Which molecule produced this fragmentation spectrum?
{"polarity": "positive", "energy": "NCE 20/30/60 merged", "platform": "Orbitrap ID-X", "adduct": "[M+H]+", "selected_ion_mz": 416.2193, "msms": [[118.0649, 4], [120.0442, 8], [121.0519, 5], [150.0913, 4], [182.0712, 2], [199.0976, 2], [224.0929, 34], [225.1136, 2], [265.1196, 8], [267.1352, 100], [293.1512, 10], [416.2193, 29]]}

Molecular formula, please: C23H25N7O. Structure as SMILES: COc1ccccc1N1CCN(c2nc(Nc3ccccc3)c3cnn(C)c3n2)CC1.
